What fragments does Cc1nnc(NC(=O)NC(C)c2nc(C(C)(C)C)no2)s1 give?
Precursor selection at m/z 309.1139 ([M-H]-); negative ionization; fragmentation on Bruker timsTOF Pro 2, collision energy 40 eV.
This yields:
72.987 17
80.026 4
85.041 3
110.036 3
111.020 5
114.013 100
125.047 3
140.083 6
